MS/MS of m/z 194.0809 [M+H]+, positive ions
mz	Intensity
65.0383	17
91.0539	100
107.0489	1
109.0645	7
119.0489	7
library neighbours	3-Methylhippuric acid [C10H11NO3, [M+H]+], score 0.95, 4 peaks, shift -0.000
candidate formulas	C8H13F2NS (-0.3 ppm), C10H11NO3 (-1.4 ppm), C5H12ClN5O (+3.0 ppm)
formula	C10H11NO3
groups	carboxylic acid; amide; benzene ring
smiles	OC(=O)CNC(=O)c1ccccc1C
name	2-Methylhippuric acid
instrument	Orbitrap ID-X
collision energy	60% (normalized)
